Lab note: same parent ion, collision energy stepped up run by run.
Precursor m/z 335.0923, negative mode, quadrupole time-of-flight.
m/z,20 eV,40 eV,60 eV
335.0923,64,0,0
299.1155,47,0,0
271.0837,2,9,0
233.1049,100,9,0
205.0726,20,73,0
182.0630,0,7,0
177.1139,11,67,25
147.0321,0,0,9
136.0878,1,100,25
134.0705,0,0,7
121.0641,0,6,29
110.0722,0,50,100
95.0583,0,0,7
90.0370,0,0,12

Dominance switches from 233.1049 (C11H13N4O2-) to 110.0722 (C5H8N3-) across the collision energy range.
{"adduct": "[M-H]-", "fragments": "299.1155 C15H15N4O3-; 233.1049 C11H13N4O2-; 110.0722 C5H8N3-", "formula": "C15H17ClN4O3", "smiles": "Cc1cc(N2CCCC(NC(=O)c3ccc(Cl)o3)C2=O)n(C)n1", "name": "5-chloro-N-[1-(1,3-dimethyl-1H-pyrazol-5-yl)-2-oxopiperidin-3-yl]furan-2-carboxamide"}
